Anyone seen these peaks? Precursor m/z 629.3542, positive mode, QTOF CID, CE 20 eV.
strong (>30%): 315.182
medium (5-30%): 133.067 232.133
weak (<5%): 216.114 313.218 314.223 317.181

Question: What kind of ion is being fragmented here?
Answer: [2M+H]+
Question: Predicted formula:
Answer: C17H22N4O2
Question: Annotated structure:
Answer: COC1CC(c2nncn2C)N(Cc2ccc3c(c2)CCO3)C1
